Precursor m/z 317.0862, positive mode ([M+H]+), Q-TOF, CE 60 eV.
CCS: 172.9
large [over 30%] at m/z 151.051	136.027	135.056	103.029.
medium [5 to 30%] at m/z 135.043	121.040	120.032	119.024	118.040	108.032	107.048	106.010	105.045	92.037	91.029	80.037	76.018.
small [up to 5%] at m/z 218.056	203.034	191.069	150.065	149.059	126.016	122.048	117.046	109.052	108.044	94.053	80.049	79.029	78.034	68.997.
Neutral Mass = 316.0783
Precursor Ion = C12H12F3N4O3+
Fragments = 218.056 C10H8N3O3+, 118.040 C6H4N3+, 106.010 C3H2F2NO+, 80.049 C5H6N+, 76.018 C5H2N+
Formula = C12H11F3N4O3
Rdbe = 8
Groups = amide; methoxy; pyridine; trifluoromethyl
Smiles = COc1ccc(-c2noc(CC(=O)NCC(F)(F)F)n2)cn1
